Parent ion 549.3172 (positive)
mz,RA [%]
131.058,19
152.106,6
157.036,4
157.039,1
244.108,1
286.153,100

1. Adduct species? [2M+Na]+
2. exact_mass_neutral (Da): 263.1634
3. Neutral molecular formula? C14H21N3O2
4. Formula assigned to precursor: C28H42N6NaO4+
5. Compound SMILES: O=C(NCc1ccccn1)NCC1(O)CCCCC1
6. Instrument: Bruker timsTOF Pro 2
7. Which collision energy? 40 eV
8. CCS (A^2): 233.9
